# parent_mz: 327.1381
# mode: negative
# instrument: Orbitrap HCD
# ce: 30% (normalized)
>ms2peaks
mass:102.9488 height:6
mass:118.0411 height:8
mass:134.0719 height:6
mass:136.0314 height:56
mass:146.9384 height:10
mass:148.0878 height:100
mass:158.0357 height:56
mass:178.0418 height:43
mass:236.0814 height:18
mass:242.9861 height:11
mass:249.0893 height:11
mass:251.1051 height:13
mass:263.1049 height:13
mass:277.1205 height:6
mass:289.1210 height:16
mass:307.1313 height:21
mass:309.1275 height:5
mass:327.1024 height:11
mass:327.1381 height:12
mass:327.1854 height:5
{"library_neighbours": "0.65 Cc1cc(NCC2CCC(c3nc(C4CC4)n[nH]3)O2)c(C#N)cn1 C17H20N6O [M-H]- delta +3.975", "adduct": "[M-H]-", "formula": "C16H17FN6O", "fragments": "307.1313 C16H15N6O-; 289.1210 C16H13N6-; 263.1049 C14H11N6-; 251.1051 C13H11N6-; 178.0418 C8H5FN3O-; 158.0357 C8H4N3O-; 148.0878 C8H10N3-; 136.0314 C6H3FN3-", "neutral_losses": "FH (hydrogen fluoride) to 307.1313", "rdbe": "11", "smiles": "N#Cc1cnc(NCC2CCC(c3nc(C4CC4)n[nH]3)O2)c(F)c1"}
